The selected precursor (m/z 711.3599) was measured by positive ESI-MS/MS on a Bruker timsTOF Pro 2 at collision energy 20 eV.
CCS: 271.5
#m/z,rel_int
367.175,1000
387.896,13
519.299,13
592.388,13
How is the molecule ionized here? [2M+Na]+. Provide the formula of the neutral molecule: C18H24N4O3. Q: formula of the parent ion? C36H48N8NaO6+. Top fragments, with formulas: 367.175 C18H24N4NaO3+.
